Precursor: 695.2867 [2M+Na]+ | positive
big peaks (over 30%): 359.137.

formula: C20H20N2O3
precursor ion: C40H40N4NaO6+
fragments: 359.137 C20H20N2NaO3+
rdbe: 12
instrument: Bruker timsTOF Pro 2
collision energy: stepped 20/40/60 eV
ccs: 253.2
